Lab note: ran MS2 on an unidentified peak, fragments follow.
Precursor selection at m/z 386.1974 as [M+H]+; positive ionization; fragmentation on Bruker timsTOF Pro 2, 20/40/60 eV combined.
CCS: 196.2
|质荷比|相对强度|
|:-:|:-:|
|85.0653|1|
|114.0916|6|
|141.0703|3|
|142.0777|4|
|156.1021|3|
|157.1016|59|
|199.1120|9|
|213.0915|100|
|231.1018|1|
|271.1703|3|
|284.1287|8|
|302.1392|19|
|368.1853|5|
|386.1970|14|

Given [M+H]+, one obtains M = 386.1974 - 1.0073 = 385.1901 Da.
Searched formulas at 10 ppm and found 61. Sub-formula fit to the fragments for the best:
C13H29FN5O5P +2.8 ppm, 100%
C22H27NO5 +3.1 ppm, 100%
C20H24FN5O2 -3.3 ppm, 85%
C21H28N3O2P -4.6 ppm, 85%
Candidate C22H27NO5 preferred (+3.1 ppm, RDBE 10); candidates such as C13H29FN5O5P achieve the same coverage only with more heteroatom kinds.
Diagnostic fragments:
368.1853 C22H26NO4+, loss of water (H2O)
302.1392 C17H20NO4+, loss of C5H8O
284.1287 C17H18NO3+, loss of C5H10O2
213.0915 C14H13O2+, loss of C8H15NO3
157.1016 C12H13+, loss of C10H15NO5
142.0777 C11H10+, loss of C11H18NO5
114.0916 C6H12NO+, loss of C16H16O4
Spectrum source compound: CC(C)c1cccc(-c2ccc(C(=O)N(CCC(=O)O)C3CCOCC3)o2)c1, C22H27NO5.
